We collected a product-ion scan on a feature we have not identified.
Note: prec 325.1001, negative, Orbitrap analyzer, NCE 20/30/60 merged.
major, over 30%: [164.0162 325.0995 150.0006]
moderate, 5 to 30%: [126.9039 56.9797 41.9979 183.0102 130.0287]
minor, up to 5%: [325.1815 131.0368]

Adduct [M-H]- -> M = 325.1001 + 1.0073 = 326.1074 Da
Of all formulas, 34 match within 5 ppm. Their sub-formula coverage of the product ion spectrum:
C11H15FN8OS +0.1 ppm, 89%
C13H18F4N2OS -0.7 ppm, 86%
C18H18N2O2S -4.7 ppm, 89%
Tied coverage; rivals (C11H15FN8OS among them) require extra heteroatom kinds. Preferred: C18H18N2O2S, -4.7 ppm, RDBE 11.
Fragment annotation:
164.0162 C8H6NOS-, loss of C10H11NO
150.0006 C7H4NOS-, loss of C11H13NO
131.0368 C8H5NO-, loss of C10H12NOS
130.0287 C8H4NO-, loss of C10H13NOS
41.9979 CNO-, loss of C17H17NOS; cyanate
Cleaved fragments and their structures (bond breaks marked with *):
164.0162 *Cn1ccc2sccc2c1=O
150.0006 *n1ccc2sccc2c1=O
131.0368 *CC(=O)Nc1cccc(*)c1
130.0287 *CC(=O)Nc1cccc(*)c1
Our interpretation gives 2-{4-OXO-4H,5H-THIENO[3,2-C]PYRIDIN-5-YL}-N-[3-(PROPAN-2-YL)PHENYL]ACETAMIDE (C18H18N2O2S): CC(C)c1cccc(NC(=O)Cn2ccc3sccc3c2=O)c1
Which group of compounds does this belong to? Organoheterocyclic compounds / Thienopyridines
